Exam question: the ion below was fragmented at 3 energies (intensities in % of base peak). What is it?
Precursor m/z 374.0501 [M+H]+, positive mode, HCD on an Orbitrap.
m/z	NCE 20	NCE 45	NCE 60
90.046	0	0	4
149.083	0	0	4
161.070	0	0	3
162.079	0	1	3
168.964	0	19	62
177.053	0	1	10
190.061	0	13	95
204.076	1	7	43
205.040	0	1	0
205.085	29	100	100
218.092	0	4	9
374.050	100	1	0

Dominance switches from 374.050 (C17H17BrN3O2+) to 205.085 (C10H11N3O2+) across the collision energy range.
Which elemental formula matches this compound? C17H16BrN3O2. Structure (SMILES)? O=c1[nH]n2c(=O)c3c([nH]c2c1Cc1cccc(Br)c1)CCCC3.
